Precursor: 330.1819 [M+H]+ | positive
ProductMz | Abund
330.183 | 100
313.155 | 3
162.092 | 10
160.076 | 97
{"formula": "C18H23N3O3", "groups": "amide, methoxy, benzene ring, indole, piperidine", "smiles": "COc1ccc2c(ccn2CC(=O)N2CCC(CC(N)=O)CC2)c1", "instrument": "Bruker timsTOF Pro 2", "collision_energy": "20 eV", "ccs": "177.2"}
